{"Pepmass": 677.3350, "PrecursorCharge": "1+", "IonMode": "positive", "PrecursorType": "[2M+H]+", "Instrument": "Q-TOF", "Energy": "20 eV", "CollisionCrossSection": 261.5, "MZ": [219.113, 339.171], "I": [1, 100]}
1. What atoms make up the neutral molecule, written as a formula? C20H22N2O3
2. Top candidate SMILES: C1OC2(CCN(C(=O)NC(C)c3cccc(O)c3)C2)c2ccccc21
